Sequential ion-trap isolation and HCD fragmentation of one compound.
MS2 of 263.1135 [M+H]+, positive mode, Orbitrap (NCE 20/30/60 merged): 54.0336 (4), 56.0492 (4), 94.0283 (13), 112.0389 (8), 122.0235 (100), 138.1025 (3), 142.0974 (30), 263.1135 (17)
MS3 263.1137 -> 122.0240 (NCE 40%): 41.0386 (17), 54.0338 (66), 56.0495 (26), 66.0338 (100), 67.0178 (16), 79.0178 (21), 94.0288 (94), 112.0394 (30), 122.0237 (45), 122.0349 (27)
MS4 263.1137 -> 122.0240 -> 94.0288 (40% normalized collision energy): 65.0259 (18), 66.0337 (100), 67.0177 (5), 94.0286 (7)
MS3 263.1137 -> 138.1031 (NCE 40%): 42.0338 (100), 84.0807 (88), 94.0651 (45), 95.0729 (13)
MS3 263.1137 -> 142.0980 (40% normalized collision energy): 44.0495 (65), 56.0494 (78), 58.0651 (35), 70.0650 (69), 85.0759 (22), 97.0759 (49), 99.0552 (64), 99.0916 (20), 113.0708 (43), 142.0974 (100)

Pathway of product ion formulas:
C12H15N4O3+ -(C6H11N3O)-> C6H4NO2+ -(CO)-> C5H4NO+
C12H15N4O3+ -(C6H3NO2)-> C6H12N3O+
What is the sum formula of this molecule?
C12H14N4O3
Annotated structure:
O=C(c1ccc(=O)[nH]c1)N1CCN2C(=O)NCC2C1
